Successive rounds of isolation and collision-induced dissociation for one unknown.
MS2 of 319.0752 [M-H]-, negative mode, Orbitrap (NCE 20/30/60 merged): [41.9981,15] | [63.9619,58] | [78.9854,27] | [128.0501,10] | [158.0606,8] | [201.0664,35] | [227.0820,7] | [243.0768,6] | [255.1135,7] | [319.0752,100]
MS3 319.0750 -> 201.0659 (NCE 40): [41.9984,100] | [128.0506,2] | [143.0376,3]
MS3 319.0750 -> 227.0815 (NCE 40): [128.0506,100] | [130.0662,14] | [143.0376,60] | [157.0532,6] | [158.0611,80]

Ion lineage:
C15H15N2O4S- -(C4H6O2S)-> C11H9N2O2-
C15H15N2O4S- -(C2H4O2S)-> C13H11N2O2-
{"formula": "C15H16N2O4S", "smiles": "COc1ccc2nccc(C(=O)NC3CCS(=O)(=O)C3)c2c1"}
